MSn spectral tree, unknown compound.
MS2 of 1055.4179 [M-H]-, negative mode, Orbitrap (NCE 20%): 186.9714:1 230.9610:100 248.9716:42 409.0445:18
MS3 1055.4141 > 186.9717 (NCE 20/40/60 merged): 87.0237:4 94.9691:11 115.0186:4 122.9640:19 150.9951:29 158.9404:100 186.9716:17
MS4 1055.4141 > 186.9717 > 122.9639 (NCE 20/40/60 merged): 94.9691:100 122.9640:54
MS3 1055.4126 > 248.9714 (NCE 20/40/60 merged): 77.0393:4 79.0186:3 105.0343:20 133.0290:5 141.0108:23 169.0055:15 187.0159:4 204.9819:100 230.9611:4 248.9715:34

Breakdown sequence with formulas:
C52H73Cl2O18- -(C44H68O17)-> C8H5Cl2O-
C52H73Cl2O18- -(C43H66O14)-> C9H7Cl2O4-
1. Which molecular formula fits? C52H74Cl2O18
2. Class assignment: Macrolides and analogues
3. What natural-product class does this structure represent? Polyketides; Macrolides; Ansa macrolides
4. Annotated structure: CCc1c(Cl)c(O)c(Cl)c(O)c1C(=O)OC1C(C)OC(OCC2=CC=CCC(O)C(C)=CC(CC)C(OC3OC(C)(C)C(OC(=O)C(C)C)C(O)C3O)C(C)=CC(C)=CCC(C(C)O)OC2=O)C(OC)C1O
5. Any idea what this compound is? Fidaxomicin
